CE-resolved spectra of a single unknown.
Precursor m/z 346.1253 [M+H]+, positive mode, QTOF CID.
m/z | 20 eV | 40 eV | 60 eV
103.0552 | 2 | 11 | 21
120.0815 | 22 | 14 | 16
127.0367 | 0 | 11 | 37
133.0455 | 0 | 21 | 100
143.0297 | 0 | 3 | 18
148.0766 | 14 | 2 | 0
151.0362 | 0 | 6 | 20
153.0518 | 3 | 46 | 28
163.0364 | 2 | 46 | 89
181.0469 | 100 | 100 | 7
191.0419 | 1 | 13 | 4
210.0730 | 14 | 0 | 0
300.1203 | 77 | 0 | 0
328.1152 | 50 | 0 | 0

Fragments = 328.1152 C19H16F2NO2+; 300.1203 C18H16F2NO+; 210.0730 C11H10F2NO+; 181.0469 C10H7F2O+; 163.0364 C10H5F2+; 153.0518 C9H7F2+; 151.0362 C9H5F2+; 127.0367 C7H5F2+
Formula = C19H17F2NO3
Smiles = O=C(O)C(CNC(=O)C1CC1c1cccc(F)c1F)c1ccccc1
